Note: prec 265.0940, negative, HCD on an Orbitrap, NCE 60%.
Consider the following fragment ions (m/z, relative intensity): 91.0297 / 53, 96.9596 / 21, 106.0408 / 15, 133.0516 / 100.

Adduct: [M-H]-
Neutral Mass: 266.1015
Formula: C11H14N4O4
Class: Pyrrolopyrimidine nucleosides and nucleotides
Groups: alcohol, pyrimidine
Smiles: Nc1ncnc2c1ccn2C1OC(CO)C(O)C1O
Name: tubercidin
Main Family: Streptomycetaceae
